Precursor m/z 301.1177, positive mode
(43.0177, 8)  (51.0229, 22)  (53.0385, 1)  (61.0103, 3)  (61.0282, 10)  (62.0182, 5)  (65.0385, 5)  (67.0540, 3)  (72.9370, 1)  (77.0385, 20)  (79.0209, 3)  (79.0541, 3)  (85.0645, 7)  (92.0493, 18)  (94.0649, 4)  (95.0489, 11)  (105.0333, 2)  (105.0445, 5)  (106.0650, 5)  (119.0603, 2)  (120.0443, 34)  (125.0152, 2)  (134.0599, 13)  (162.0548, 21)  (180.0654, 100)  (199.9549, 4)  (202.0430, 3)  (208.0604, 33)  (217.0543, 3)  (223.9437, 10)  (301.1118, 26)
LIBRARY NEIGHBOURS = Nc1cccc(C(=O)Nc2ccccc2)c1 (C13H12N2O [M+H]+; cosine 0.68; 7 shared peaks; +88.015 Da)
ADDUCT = [M+H]+
FORMULA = C16H16N2O4
FRAGMENTS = 208.0604 C10H10NO4+, 180.0654 C9H10NO3+, 162.0548 C9H8NO2+, 134.0599 C8H8NO+, 120.0443 C7H6NO+, 92.0493 C6H6N+, 77.0385 C6H5+, 61.0282 C2H5O2+
RDBE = 10
CLASS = Benzenoids > Benzene and substituted derivatives
GROUPS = amide; alcohol; benzene ring
SMILES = O=C(Nc1ccccc1)C(O)C(O)C(=O)Nc1ccccc1
INSTRUMENT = Orbitrap ID-X, MSn scans merged into one pseudo-MS2
COLLISION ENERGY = stepped or merged NCE 20/30/40/60
